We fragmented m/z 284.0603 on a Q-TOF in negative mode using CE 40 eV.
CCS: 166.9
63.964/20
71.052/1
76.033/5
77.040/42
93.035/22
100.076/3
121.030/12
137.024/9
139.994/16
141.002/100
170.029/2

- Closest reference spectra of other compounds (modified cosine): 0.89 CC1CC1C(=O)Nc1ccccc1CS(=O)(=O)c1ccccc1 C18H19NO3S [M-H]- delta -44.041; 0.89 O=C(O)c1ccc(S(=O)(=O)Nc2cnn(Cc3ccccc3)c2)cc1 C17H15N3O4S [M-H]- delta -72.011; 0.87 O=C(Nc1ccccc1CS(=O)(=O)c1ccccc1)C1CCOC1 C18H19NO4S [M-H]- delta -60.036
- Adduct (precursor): [M-H]-
- Which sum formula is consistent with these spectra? C12H15NO5S
- Unsaturation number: 6
- Write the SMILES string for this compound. O=S(=O)(c1ccc(C(=O)O)cc1)N1CC(O)(CC)C1
- Which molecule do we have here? 4-[(3-ethyl-3-hydroxyazetidin-1-yl)sulfonyl]benzoic acid
